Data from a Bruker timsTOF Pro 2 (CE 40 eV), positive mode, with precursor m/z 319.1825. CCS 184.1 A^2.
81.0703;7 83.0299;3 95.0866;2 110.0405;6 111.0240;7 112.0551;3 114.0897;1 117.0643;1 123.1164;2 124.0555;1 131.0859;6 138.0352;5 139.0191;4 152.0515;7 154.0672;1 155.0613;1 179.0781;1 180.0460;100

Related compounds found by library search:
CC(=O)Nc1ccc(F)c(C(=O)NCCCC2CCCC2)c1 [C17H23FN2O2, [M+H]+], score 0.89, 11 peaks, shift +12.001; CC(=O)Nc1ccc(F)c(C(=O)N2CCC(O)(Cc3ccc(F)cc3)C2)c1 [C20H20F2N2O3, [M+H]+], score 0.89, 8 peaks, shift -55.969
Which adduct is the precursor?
[M+H-H2O]+
Give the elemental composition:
C18H25FN2O3
Peak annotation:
180.0460 C9H7FNO2+; 152.0515 C8H7FNO+; 138.0352 C7H5FNO+; 110.0405 C6H5FN+; 81.0703 C6H9+
Inferred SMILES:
CC(=O)Nc1ccc(F)c(C(=O)NCC(C)(O)C2CCCCC2)c1
